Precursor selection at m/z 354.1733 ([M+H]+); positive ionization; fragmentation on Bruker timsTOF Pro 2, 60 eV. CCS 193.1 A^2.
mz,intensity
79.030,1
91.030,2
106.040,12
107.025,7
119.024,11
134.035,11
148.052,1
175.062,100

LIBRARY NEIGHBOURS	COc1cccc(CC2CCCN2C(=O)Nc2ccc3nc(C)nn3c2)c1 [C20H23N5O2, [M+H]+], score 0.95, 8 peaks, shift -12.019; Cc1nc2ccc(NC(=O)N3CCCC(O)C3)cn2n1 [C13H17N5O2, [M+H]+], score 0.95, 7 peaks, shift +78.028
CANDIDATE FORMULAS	C8H23ClF3N9O (-1.7 ppm), C19H20FN5O (+2.4 ppm), C11H24F5N5S (-3.5 ppm), C14H23N7O2S (+7.4 ppm); 44 CHNOPSFCl formulas within 10 ppm
FORMULA	C19H20FN5O
FRAGMENTS	175.062 C8H7N4O+
GROUPS	urea; benzene ring; pyridine; pyrrolidine; aryl fluoride
SMILES	Cc1nc2ccc(NC(=O)N3CCC(C)(c4cccc(F)c4)C3)cn2n1
NAME	3-(3-fluorophenyl)-3-methyl-N-{2-methyl-[1,2,4]triazolo[1,5-a]pyridin-6-yl}pyrrolidine-1-carboxamide
